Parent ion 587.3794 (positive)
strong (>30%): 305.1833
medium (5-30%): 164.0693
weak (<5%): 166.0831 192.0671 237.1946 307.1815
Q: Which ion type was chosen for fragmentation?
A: [2M+Na]+
Q: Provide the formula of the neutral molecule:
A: C15H26N2O3
Q: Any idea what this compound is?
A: 1-{[cyclohexyl(methyl)carbamoyl]methyl}piperidine-2-carboxylic acid
Q: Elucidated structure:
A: CN(C(=O)CN1CCCCC1C(=O)O)C1CCCCC1
Q: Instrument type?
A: Bruker timsTOF Pro 2
Q: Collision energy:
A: stepped 20/40/60 eV
Q: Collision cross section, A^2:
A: 243.5
